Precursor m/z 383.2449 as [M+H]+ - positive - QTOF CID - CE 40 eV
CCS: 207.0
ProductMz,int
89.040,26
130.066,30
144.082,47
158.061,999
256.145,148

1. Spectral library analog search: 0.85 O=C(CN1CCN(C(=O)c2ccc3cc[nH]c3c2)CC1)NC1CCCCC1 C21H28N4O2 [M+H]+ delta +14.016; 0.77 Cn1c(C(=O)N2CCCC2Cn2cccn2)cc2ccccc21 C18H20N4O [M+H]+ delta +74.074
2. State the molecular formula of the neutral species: C22H30N4O2
3. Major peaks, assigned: 256.145 C15H18N3O+; 158.061 C10H8NO+
4. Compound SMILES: CC1CCCCN1C(=O)CN1CCN(C(=O)c2cc3ccccc3n2C)CC1
